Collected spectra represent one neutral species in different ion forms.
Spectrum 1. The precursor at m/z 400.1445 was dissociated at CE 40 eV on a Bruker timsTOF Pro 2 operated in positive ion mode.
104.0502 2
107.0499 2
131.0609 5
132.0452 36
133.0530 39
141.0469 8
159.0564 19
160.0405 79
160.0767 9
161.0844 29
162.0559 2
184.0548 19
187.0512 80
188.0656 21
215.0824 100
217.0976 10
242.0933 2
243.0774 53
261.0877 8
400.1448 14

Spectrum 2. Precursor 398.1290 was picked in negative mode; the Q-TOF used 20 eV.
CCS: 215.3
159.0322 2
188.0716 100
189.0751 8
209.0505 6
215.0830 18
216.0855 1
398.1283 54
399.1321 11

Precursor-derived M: 399.1372 from 400.1445 as [M+H]+, 399.1363 from 398.1290 as [M-H]-.
1. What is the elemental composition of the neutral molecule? C19H21N5O3S
2. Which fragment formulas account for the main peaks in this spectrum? from the [M+H]+ precursor, 243.0774 C13H11N2O3+, 215.0824 C12H11N2O2+, 187.0512 C10H7N2O2+, 184.0548 C7H10N3OS+, 159.0564 C9H7N2O+
3. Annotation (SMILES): CCOc1ccc(-n2ccc(=O)c(C(=O)Nc3nnc(CC(C)C)s3)n2)cc1
